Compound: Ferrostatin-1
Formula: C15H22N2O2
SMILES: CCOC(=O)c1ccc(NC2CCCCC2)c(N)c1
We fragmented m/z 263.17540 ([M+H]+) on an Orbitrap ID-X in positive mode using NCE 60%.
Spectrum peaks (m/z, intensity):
55.05408   94.4 (C4H7+),
83.08531   17.0 (C6H11+),
92.04925   75.9 (C6H6N+),
108.06804   24.8 (C6H8N2+),
109.07587   27.6 (C6H9N2+),
135.05522   25.8 (C7H7N2O+),
153.06578   100.0 (C7H9N2O2+),
181.09735   12.1 (C9H13N2O2+)
